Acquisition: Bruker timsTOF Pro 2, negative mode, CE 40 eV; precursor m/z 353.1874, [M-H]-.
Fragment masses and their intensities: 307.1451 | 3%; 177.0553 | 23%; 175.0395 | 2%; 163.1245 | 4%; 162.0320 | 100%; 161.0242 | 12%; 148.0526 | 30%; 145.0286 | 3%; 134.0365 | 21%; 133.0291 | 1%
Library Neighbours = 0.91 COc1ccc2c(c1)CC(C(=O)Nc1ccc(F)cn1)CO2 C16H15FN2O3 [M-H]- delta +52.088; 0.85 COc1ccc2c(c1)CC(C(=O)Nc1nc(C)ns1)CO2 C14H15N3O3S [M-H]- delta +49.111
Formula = C21H26N2O3
Fragments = 177.0553 C10H9O3-; 163.1245 C10H15N2-; 148.0526 C9H8O2-; 134.0365 C8H6O2-
Groups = amide, methoxy, tertiary amine, benzene ring
Smiles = COc1ccc2c(c1)CC(C(=O)Nc1ccc(CCN(C)C)cc1)CO2
